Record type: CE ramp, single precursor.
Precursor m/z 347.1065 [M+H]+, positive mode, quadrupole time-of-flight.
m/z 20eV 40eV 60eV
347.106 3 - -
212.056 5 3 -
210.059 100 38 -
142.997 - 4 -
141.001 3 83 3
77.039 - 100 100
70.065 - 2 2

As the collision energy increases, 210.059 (C10H12NO2S+) gives way to 77.039 (C6H5+) as the dominant ion.
Q: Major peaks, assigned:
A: 210.059 C10H12NO2S+, 141.001 C6H5O2S+, 77.039 C6H5+
Q: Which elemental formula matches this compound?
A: C17H18N2O4S
Q: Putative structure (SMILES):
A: O=C(Nc1ccccc1O)C1CCCN1S(=O)(=O)c1ccccc1
